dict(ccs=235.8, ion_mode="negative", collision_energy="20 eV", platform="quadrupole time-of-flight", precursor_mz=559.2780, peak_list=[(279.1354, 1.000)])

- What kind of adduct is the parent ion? [2M-H]-
- Top-ranked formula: C14H20N2O4
